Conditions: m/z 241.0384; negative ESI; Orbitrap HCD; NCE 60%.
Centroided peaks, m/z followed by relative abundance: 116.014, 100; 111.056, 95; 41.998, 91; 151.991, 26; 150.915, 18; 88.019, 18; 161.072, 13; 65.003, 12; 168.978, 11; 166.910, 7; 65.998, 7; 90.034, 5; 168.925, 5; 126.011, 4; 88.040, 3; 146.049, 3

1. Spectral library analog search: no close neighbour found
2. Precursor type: [M-H]-
3. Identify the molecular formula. C10H11ClN2O3
4. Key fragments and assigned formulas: 161.072 C9H9N2O-, 151.991 C7H3ClNO-, 116.014 C7H2NO-, 88.019 C6H2N-, 41.998 CNO-
5. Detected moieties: carboxylic acid, urea, benzene ring, aryl chloride
6. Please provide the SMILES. CN(C)C(=O)Nc1ccc(C(=O)O)c(Cl)c1
